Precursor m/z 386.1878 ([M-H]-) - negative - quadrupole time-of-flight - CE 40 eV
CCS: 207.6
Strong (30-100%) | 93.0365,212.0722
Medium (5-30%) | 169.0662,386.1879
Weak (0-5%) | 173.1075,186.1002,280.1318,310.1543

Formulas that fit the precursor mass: C24H25N3O2 (+1.0 ppm), C16H35ClNO5P (+2.4 ppm), C9H23F6N9O (+5.4 ppm), C16H30ClN7S (-5.5 ppm); 72 CHNOPSFCl formulas within 10 ppm
Candidate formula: C24H25N3O2
Determine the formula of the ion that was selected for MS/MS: C24H24N3O2-
Key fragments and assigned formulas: 212.0722 C13H10NO2-; 173.1075 C11H13N2-; 169.0662 C12H9O-; 93.0365 C6H5O-
Which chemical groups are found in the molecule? amide; benzene ring; pyridine; piperidine
Report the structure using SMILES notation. O=C(NCC1CCN(c2ccncc2)CC1)c1cccc(Oc2ccccc2)c1
Best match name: 3-phenoxy-N-{[1-(pyridin-4-yl)piperidin-4-yl]methyl}benzamide
